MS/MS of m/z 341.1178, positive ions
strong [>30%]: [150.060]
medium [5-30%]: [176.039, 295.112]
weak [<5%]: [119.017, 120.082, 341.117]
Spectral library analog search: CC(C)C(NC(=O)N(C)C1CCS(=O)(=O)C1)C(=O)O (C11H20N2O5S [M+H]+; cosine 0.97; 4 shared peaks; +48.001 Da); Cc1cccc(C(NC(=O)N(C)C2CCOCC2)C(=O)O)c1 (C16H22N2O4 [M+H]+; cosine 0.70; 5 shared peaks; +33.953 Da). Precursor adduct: [M+H]+. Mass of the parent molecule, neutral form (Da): 340.1093. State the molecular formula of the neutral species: C15H20N2O5S. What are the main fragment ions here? 295.112 C14H19N2O3S+; 176.039 C6H10NO3S+; 150.060 C5H12NO2S+. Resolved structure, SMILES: c1cccc(CC(NC(=O)N(C)C2CCS(=O)(=O)C2)C(=O)O)c1. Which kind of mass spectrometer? Bruker timsTOF Pro 2. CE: 20 eV. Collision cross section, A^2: 170.8.
